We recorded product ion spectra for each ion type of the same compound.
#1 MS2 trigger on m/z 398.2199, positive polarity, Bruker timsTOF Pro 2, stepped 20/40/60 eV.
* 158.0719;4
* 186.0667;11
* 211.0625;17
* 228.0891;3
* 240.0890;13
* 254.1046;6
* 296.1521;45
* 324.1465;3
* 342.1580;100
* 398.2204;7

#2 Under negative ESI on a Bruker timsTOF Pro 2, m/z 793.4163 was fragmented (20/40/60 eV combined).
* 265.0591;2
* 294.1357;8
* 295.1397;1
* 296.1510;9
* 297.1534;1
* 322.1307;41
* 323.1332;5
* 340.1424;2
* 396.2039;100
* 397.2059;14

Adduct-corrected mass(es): 397.2126 from 398.2199 as [M+H]+, 397.2118 from 793.4163 as [2M-H]-.
Best-fit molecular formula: C21H27N5O3. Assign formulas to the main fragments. from the [2M-H]- precursor, 396.2039 C21H26N5O3-; 322.1307 C17H16N5O2-; 296.1510 C16H18N5O-; 294.1357 C16H16N5O-. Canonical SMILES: CC(C)CC(Nc1nc2c(cnn2-c2ccccc2)c(=O)[nH]1)C(=O)OC(C)(C)C.
